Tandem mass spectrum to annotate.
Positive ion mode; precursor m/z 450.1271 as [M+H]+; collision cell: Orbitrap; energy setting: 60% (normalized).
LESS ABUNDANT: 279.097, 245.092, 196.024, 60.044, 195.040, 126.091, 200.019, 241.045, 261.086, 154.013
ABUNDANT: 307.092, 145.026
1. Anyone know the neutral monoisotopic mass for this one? 449.1199
2. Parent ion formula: C21H19F3N3O5+
3. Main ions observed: 261.086 C13H13N2O4+, 245.092 C13H13N2O3+, 195.040 C8H7N2O4+, 126.091 C7H12NO+, 60.044 C2H6NO+
4. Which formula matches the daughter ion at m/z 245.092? C13H13N2O3+
5. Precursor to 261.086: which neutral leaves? C8H6F3NO
6. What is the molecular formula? C21H18F3N3O5
7. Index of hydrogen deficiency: 13
8. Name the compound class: Organoheterocyclic compounds > Pyridines and derivatives > Pyridinecarboxylic acids and derivatives
9. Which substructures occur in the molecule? amide; lactam; phenol; benzene ring; pyridine; aryl fluoride
10. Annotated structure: O=C(NCc1c(F)cc(F)cc1F)c1cn2c(c(O)c1=O)C(=O)N1C3CCC(C3)OC1C2
11. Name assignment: Bictegravir
